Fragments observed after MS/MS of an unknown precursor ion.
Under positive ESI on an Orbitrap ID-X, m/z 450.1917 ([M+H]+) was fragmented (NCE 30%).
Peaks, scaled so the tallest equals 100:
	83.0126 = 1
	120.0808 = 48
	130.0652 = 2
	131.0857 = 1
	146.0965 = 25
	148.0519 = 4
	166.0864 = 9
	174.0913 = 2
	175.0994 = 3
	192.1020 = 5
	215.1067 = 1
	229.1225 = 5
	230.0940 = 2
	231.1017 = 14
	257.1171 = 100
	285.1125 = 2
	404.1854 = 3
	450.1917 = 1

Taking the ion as [M+H]+, the neutral mass is 450.1917 - 1.0073 = 449.1844 Da.
At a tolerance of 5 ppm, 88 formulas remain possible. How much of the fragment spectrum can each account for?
C19H27N7O4S -0.2 ppm, 99%
C26H27NO6 +1.3 ppm, 100%
C24H29F2NO3S +1.8 ppm, 100%
C16H25F2N7O6 +2.2 ppm, 100%
Fragment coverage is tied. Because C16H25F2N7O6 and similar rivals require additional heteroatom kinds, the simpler C26H27NO6 is chosen (+1.3 ppm; RDBE 14).
Peak-by-peak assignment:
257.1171 C16H17O3+, loss of C10H11NO3
231.1017 C14H15O3+, loss of C12H13NO3
229.1225 C15H17O2+, loss of C11H11NO4
192.1020 C11H14NO2+, loss of C15H14O4
166.0864 C9H12NO2+, loss of C17H16O4
148.0519 C9H8O2+, loss of C17H20NO4
146.0965 C10H12N+, loss of C16H16O6
120.0808 C8H10N+, loss of C18H18O6; phenylalanine immonium
Chemical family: Amino acids, peptides, and analogues
Annotation: Cc1c(OC(C)C(=O)NC(Cc2ccccc2)C(=O)O)ccc2c3c(c(=O)oc12)CCCC3, C26H27NO6
Can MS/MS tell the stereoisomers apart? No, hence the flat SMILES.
